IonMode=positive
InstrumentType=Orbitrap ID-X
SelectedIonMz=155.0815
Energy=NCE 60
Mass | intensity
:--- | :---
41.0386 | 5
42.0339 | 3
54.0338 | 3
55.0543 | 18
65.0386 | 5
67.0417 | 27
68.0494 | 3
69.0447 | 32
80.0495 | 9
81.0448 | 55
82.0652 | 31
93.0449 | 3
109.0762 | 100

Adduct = [M+H]+
Formula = C7H10N2O2
Rdbe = 4
Groups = carboxylic acid, imidazole
Smiles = CC(C)(C(=O)O)c1cnc[nH]1
